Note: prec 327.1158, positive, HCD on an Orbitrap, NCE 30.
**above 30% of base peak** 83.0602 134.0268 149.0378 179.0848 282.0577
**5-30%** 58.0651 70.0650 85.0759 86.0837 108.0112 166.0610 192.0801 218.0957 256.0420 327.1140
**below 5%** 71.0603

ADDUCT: [M+H]+
NEUTRAL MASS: 326.1082
FORMULA: C10H22N4O4S2
FRAGMENTS: 282.0577 C8H16N3O4S2+; 256.0420 C6H14N3O4S2+; 192.0801 C6H14N3O2S+; 179.0848 C6H15N2O2S+; 149.0378 C4H9N2O2S+; 134.0268 C4H8NO2S+; 108.0112 C2H6NO2S+; 83.0602 C4H7N2+
DIAGNOSTIC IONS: 70.0650 = pyrrolinium (proline/pyrrolidine immonium)
SMILES: C1CCN(S(=O)(=O)N2CCN(S(=O)(=O)N(C)C)CC2)C1
